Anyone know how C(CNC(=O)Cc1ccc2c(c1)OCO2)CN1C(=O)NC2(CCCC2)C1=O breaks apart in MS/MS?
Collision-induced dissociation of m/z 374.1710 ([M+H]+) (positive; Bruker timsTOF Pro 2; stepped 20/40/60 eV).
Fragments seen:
77.0390 [8] 110.0606 [5] 135.0449 [99] 139.0873 [15] 167.1186 [36] 195.1135 [100] 212.1400 [46] 374.1717 [79]
Ion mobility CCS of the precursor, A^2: 194.5
